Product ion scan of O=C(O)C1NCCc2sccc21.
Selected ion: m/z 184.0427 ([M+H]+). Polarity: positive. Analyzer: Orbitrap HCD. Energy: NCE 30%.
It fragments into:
99.026 3 C5H7S+
109.011 4 C6H5S+
111.026 10 C6H7S+
123.026 3 C7H7S+
127.021 6 C6H7OS+
137.006 61 C7H5OS+
138.037 100 C7H8NS+
155.016 59 C7H7O2S+
184.043 9 C8H10NO2S+
